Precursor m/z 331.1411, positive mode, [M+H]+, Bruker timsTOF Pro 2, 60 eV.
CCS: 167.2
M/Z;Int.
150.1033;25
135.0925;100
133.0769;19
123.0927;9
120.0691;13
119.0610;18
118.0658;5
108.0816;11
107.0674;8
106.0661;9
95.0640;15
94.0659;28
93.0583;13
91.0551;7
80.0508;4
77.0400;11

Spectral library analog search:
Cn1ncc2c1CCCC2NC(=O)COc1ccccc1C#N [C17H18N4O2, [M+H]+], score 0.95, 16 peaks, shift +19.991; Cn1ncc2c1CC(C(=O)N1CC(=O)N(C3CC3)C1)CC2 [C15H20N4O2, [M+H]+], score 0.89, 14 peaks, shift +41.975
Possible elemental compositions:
C16H18N4O4 (+3.1 ppm), C12H22F3N2O3P (+5.5 ppm), C16H19ClN6 (-6.5 ppm), C13H22N4O4S (-7.1 ppm), C13H20ClFN6O (-10.0 ppm); 56 CHNOPSFCl formulas within 10 ppm
Identify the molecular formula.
C16H18N4O4
Formula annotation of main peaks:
150.1033 C8H12N3+, 135.0925 C8H11N2+, 133.0769 C8H9N2+, 119.0610 C7H7N2+, 94.0659 C6H8N+
Structure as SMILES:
Cn1ncc2c1CCCC2NC(=O)COc1cccc([N+](=O)[O-])c1
